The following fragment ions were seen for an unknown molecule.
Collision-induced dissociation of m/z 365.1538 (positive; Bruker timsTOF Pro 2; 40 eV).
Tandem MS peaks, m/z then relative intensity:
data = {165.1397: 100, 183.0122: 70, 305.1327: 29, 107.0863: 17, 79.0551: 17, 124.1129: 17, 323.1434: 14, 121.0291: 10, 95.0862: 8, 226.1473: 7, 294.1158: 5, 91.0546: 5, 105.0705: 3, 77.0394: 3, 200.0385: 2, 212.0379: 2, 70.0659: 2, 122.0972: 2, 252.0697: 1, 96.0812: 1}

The [M+H]+ assignment implies a neutral mass of 365.1538 - 1.0073 = 364.1465 Da.
89 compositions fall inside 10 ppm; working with C18H24N2O4S (+2.3 ppm; RDBE 8).
Reading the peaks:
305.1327 C16H21N2O2S+, loss of C2H4O2
183.0122 C8H7O3S+, loss of C10H18N2O
165.1397 C10H17N2+, loss of C8H8O4S
107.0863 C8H11+, loss of C10H14N2O4S
79.0551 C6H7+, loss of C12H18N2O4S
The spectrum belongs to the C18H24N2O4S compound CC(=O)N1CCCC1C1CCCN1C(=O)c1ccc(S(C)(=O)=O)cc1.
